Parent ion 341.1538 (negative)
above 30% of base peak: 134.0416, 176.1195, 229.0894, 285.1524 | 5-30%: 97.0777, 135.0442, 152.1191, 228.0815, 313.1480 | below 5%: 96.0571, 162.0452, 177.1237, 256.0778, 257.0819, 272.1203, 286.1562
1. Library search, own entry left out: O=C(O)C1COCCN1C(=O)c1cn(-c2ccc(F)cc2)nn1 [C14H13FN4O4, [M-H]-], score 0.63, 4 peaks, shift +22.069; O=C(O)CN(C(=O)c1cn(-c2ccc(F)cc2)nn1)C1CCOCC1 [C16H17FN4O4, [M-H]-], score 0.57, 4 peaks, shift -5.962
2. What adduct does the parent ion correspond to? [M-H]-
3. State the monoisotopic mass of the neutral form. 342.1604
4. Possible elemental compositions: C17H19FN6O (+1.9 ppm), C16H29ClF2OS (+4.4 ppm), C22H21F3 (+4.5 ppm), C10H24FN6O4P (+8.8 ppm); 55 CHNOPSFCl formulas within 10 ppm
5. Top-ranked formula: C17H19FN6O
6. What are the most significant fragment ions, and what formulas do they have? 152.1191 C8H14N3-
7. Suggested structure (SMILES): Cc1cc(NC(=O)c2cn(-c3ccc(F)cc3)nn2)n(C(C)(C)C)n1
8. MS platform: Bruker timsTOF Pro 2
9. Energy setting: 20 eV
10. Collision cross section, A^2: 191.3
